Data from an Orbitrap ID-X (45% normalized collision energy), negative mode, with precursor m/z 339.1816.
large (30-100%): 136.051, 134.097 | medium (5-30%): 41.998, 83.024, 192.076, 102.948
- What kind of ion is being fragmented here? [M-H]-
- Deduce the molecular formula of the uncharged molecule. C19H24N4O2
- Propose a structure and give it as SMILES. CC(C)c1cccc(NC(=O)C2CCCN(c3cn[nH]c(=O)c3)C2)c1
- Chemical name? 1-(6-OXO-1,6-DIHYDROPYRIDAZIN-4-YL)-N-[3-(PROPAN-2-YL)PHENYL]PIPERIDINE-3-CARBOXAMIDE
